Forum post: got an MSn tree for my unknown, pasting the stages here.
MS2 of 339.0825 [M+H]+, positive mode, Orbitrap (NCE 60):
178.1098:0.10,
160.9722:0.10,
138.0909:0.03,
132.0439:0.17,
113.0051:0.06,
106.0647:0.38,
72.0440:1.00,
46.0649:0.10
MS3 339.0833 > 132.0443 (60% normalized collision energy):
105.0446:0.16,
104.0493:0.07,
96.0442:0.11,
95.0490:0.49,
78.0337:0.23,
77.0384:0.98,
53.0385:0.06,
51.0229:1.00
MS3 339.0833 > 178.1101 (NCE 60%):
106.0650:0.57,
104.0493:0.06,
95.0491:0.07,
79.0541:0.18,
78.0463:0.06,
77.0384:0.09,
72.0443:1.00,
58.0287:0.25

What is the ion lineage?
C15H19N2O3S2+ -(C7H13NO2S2)-> C8H6NO+
C15H19N2O3S2+ -(C5H5O2S2)-> C10H14N2O+
1. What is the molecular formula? C15H18N2O3S2
2. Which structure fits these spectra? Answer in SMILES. Cc1ccc(S(=O)(=O)Nc2ccc(CC(=O)N(C)C)cc2)s1
